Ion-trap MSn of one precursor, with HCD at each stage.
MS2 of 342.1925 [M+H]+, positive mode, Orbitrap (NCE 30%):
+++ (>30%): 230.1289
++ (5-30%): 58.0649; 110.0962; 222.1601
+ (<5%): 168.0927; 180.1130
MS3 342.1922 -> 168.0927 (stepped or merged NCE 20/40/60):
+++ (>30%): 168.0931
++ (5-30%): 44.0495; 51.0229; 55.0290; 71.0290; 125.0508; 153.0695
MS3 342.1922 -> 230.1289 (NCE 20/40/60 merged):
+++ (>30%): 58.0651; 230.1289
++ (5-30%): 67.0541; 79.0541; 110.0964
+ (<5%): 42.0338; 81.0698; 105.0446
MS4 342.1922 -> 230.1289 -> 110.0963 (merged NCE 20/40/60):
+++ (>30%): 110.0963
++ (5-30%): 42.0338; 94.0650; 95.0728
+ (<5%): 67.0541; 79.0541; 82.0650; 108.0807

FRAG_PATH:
C18H24N5O2+ -(C5H8N2O)-> C13H16N3O+ -(C6H4N2O)-> C7H12N+
Which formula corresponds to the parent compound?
C18H23N5O2
Structure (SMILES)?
CC(C)c1noc(CN2CCCC(COc3cc(C#N)ccn3)C2)n1
